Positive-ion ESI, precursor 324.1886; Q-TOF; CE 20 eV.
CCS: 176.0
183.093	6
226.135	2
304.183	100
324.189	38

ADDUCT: [M+H]+
CANDIDATE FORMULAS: C12H29N5OS2 (-0.1 ppm), C17H23F2N3O (+1.3 ppm), C10H26N7O3P (-6.7 ppm), C16H25N3O4 (-9.8 ppm); 23 CHNOPSFCl formulas within 10 ppm
FORMULA: C17H23F2N3O
GROUPS: amide; pyrrolidine; pyrazole
SMILES: CC(C)Cn1cc(C(F)F)c(C(=O)N2CC3CC=CCC3C2)n1
